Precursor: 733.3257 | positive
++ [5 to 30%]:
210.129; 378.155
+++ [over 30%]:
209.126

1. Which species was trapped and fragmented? [2M+Na]+
2. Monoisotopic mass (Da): 355.1678
3. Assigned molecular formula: C15H25N5O3S
4. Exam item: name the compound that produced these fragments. 3-[(dimethylcarbamoyl)methyl]-3-hydroxy-N-(5-propyl-1,3,4-thiadiazol-2-yl)piperidine-1-carboxamide
5. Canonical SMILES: CCCc1nnc(NC(=O)N2CCCC(O)(CC(=O)N(C)C)C2)s1
6. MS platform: Bruker timsTOF Pro 2
7. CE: 60 eV
8. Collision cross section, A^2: 255.5
